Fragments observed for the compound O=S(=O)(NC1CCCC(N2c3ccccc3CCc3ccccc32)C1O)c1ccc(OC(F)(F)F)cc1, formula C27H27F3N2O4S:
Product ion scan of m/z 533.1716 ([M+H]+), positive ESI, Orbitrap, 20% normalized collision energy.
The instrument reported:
96.081  8 / 97.065  34 / 113.083  3 / 195.104  3 / 196.112  100 / 274.160  4 / 338.068  3 / 533.174  7
